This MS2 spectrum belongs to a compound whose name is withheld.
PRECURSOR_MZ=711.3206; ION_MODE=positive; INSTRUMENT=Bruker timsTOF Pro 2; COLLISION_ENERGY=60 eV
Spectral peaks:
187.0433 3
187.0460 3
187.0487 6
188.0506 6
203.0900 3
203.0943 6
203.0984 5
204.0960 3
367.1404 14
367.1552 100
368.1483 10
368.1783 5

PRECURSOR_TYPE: [2M+Na]+. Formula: C18H21FN4O2. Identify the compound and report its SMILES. COc1ncc(C)cc1NC(=O)N1CCN(c2ccccc2F)CC1.
